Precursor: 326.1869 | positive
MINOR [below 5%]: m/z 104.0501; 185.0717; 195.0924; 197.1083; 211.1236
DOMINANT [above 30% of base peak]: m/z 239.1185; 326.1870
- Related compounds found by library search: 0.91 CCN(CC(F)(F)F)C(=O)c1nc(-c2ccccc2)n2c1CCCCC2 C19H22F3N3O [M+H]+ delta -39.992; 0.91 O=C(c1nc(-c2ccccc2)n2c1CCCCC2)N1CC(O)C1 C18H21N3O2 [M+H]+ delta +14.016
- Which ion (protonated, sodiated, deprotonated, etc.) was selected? [M+H]+
- Which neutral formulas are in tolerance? C12H23N9S (-0.3 ppm), C11H25ClFN7O (+1.0 ppm), C19H23N3O2 (+1.8 ppm), C14H29FNO4P (-6.8 ppm), C13H28ClN3O4 (+8.6 ppm); 26 CHNOPSFCl formulas within 10 ppm
- Which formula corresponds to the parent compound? C19H23N3O2
- Loss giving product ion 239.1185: C4H9NO
- Propose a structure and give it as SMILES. O=C(c1nc(-c2ccccc2)n2c1CCCCC2)N1CC(CO)C1
- MS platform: Bruker timsTOF Pro 2
- CE: stepped 20/40/60 eV
- Collision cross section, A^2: 180.5
